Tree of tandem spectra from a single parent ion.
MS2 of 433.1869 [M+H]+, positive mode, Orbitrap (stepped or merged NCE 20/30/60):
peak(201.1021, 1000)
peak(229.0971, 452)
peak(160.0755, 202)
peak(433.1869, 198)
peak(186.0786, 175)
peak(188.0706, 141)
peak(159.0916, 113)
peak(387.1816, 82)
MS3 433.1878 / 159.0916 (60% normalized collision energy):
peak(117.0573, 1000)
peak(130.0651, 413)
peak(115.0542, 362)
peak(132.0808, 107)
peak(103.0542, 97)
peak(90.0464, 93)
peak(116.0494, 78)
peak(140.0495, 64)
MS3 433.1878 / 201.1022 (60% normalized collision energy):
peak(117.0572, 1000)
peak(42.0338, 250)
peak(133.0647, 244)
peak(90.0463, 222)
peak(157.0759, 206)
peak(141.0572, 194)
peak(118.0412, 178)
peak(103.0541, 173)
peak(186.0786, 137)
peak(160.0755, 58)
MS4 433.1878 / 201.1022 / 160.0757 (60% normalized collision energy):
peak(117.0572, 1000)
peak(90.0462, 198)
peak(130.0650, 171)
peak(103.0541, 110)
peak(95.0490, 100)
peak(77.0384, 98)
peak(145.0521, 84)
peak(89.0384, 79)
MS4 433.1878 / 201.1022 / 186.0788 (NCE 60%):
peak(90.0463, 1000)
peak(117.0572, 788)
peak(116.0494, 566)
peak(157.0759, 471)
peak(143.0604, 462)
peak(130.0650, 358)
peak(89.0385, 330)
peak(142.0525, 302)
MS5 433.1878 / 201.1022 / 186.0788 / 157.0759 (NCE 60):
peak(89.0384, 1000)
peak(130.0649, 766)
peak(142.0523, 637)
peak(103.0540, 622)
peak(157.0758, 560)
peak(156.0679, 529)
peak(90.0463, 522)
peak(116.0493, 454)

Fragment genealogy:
C24H25N4O4+, minus C14H14N2O4 gives C10H11N2+
C24H25N4O4+, minus C12H12N2O3 gives C12H13N2O+, minus C2H3N gives C10H10NO+
C24H25N4O4+, minus C12H12N2O3 gives C12H13N2O+, minus CH3 gives C11H10N2O+, minus CHO gives C10H9N2+
FORMULA: C24H24N4O4
SMILES: COc1ccc(-c2n[nH]c(C)c2CC(=O)NC(Cc2c[nH]c3ccccc23)C(=O)O)cc1
